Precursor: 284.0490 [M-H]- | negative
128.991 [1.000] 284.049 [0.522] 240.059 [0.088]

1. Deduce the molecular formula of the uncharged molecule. C13H13ClFNO3
2. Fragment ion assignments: 240.059 C12H12ClFNO-; 128.991 C6H3ClF-
3. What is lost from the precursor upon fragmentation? CO2 (carbon dioxide) to 240.059
4. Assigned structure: C1CCN(C(=O)c2c(F)cccc2Cl)CC1C(=O)O
5. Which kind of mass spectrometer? Orbitrap ID-X
6. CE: NCE 20
